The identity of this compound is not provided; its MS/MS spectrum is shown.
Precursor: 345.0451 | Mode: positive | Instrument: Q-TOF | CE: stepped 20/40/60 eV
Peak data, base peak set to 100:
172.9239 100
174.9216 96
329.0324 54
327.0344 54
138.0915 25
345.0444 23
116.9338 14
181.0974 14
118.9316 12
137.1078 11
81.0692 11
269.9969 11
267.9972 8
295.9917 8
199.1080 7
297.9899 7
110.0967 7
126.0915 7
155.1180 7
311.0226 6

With [M+H]+ as the ion type, we get M = 345.0451 - 1.0073 = 344.0378.
Elemental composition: C13H17BrN2O4, +1.9 ppm, RDBE 6.
Assigned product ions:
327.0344 C13H16BrN2O3+, loss of water (H2O)
181.0974 C9H13N2O2+, loss of C4H5BrO2
172.9239 C5H2BrO2+, loss of C8H16N2O2
138.0915 C8H12NO+, loss of C5H6BrNO3
116.9338 C3H2Br+, loss of C10H16N2O4
The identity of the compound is CNC(=O)CC1(O)CCCN(C(=O)c2ccc(Br)o2)C1, formula C13H17BrN2O4.
